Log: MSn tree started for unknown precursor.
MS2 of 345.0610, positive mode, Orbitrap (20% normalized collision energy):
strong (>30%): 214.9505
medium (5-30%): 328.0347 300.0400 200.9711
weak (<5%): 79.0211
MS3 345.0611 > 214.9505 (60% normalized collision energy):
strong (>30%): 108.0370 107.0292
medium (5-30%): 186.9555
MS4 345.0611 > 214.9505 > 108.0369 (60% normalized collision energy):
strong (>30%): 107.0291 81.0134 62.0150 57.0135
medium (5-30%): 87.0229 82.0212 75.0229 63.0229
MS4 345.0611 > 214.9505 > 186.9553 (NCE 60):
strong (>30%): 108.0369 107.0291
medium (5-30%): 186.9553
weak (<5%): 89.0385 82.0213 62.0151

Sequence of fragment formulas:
C14H19BrFN2O2+ -(C6H14N2O)-> C8H5BrFO+ -(CBrO)-> C7H5F+
C14H19BrFN2O2+ -(C6H14N2O)-> C8H5BrFO+ -(CO)-> C7H5BrF+
Name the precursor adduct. [M+H]+. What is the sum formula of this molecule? C14H18BrFN2O2. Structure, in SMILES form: Cc1c(Br)cc(F)cc1C(=O)N(CC(N)=O)CC(C)C.
